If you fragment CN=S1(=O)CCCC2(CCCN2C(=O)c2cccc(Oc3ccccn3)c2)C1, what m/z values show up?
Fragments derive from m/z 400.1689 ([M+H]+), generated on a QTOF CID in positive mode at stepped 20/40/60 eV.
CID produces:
170.060 (62), 184.076 (28), 185.084 (50), 197.072 (7), 198.055 (68), 223.087 (9), 227.131 (12), 279.113 (86), 305.165 (18), 321.160 (85), 370.134 (7), 400.170 (100)
Ion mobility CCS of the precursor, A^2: 197.1
